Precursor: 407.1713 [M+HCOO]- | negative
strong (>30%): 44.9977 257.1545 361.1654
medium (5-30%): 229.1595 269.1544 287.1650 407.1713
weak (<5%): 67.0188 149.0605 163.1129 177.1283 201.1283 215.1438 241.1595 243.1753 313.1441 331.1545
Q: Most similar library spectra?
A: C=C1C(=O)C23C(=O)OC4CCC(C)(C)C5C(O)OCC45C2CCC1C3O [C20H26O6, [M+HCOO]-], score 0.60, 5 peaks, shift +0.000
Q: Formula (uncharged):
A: C20H26O6
Q: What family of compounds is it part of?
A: Lipids and lipid-like molecules > Prenol lipids
Q: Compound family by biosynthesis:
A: Terpenoids / Diterpenoids / Secokaurane diterpenoids
Q: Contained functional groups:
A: lactone, ketone, alcohol
Q: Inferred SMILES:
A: C1CC2OC(=O)C34CC(CC(O)C3C23COC(O)C3C1(C)C)C(=C)C4=O
Q: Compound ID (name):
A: Nodosin
Q: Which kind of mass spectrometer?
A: Orbitrap ID-X, MSn scans merged into one pseudo-MS2
Q: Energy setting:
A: merged NCE 20/30/40/60
